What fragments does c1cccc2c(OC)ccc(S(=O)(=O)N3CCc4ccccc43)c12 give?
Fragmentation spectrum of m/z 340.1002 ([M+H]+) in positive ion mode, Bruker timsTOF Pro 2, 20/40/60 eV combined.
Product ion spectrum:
mz_values <- c(91.054, 114.047, 118.065, 119.073, 127.054, 142.042, 145.065, 157.065, 173.060, 221.027)
intensity_values <- c(5, 3, 63, 100, 4, 3, 3, 10, 9, 6)
